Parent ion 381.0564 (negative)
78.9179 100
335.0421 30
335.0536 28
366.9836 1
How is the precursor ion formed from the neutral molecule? [M+HCOO]-
Neutral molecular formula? C14H17BrN4O
Can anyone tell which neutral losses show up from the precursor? CH2O2 (formic acid from the adduct) to 335.0536
Can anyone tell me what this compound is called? 1-[(2-bromo-3-methylphenyl)methyl]-3-[(1-methyl-1H-pyrazol-5-yl)methyl]urea
Please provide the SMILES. Cc1cccc(CNC(=O)NCc2ccnn2C)c1Br
Instrument: Bruker timsTOF Pro 2
Which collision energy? 20/40/60 eV combined
Collision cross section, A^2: 194.9
